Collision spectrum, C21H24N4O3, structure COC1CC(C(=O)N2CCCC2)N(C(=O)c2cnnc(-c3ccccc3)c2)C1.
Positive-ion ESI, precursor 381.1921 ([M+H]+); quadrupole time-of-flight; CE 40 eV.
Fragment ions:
127.0548 100
156.0688 50 C10H8N2+
157.0761 19 C10H9N2+
183.0559 73 C11H7N2O+
185.0717 13 C11H9N2O+
250.0980 41 C15H12N3O+
282.1244 54 C16H16N3O2+
381.1925 14 C21H25N4O3+
